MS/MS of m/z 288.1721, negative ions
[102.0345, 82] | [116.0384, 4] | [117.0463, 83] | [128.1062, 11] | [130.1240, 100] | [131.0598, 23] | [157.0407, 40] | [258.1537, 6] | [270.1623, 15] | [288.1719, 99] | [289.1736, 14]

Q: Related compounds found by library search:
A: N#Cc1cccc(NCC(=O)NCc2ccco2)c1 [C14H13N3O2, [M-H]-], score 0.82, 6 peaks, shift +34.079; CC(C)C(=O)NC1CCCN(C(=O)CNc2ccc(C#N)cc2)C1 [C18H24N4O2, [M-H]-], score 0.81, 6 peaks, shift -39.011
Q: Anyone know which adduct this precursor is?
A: [M-H]-
Q: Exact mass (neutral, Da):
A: 289.1790
Q: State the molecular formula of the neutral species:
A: C16H23N3O2
Q: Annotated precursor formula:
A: C16H22N3O2-
Q: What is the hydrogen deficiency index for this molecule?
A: 7
Q: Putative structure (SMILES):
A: CCCCC(C)(CO)NC(=O)CNc1ccc(C#N)cc1
Q: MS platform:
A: Bruker timsTOF Pro 2
Q: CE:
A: 20/40/60 eV combined
Q: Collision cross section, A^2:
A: 178.4
